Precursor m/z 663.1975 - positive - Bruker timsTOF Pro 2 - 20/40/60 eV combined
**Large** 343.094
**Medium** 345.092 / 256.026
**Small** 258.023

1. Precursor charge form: [2M+Na]+
2. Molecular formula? C15H17ClN4O2
3. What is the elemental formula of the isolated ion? C30H34Cl2N8NaO4+
